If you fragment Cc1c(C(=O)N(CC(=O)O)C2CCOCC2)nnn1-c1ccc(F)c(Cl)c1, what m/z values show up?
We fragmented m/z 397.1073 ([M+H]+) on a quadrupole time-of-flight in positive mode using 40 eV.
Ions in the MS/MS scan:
strong (>30%): 170.0175 210.0124 182.0178 238.0185
medium (5-30%): 228.0228 149.0641 239.0388 198.0360
Collision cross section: 193.5
